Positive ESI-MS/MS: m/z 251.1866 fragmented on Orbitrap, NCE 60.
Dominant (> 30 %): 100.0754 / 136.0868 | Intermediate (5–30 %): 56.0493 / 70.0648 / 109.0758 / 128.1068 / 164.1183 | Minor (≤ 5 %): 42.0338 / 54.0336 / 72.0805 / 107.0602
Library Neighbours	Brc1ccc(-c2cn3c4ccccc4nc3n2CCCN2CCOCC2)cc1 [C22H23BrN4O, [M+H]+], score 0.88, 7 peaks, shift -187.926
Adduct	[M+H]+
Formula	C13H22N4O
Fragments	164.1183 C9H14N3+, 136.0868 C7H10N3+, 128.1068 C7H14NO+, 100.0754 C5H10NO+, 70.0648 C4H8N+
Neutral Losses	C4H9NO (morpholine) to 164.1183
Smiles	Cc1cc(NCCCN2CCOCC2)nc(C)n1
